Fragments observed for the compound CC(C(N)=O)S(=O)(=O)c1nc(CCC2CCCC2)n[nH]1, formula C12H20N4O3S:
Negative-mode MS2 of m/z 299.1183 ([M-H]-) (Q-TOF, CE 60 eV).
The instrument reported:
mass: 66.010 96.044 107.050 109.052 119.050 132.057 135.045 148.051 164.121 179.131 190.135 202.136
Height: 1.000 0.321 0.296 0.045 0.301 0.048 0.080 0.061 0.179 0.291 0.097 0.361
